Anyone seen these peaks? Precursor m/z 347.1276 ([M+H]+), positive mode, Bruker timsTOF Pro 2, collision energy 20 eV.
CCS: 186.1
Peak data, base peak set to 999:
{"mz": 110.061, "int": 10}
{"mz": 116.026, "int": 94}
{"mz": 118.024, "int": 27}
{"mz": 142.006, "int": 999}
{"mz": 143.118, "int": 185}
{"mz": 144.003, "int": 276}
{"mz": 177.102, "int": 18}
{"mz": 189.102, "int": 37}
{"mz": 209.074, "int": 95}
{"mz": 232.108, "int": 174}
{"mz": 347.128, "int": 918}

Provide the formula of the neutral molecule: C17H19ClN4O2. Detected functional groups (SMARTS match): amide, lactam, pyridine, aryl chloride. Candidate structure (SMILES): CN1C(=O)CC(CNC(=O)c2cc(Cl)cn2C)C1c1ccncc1.
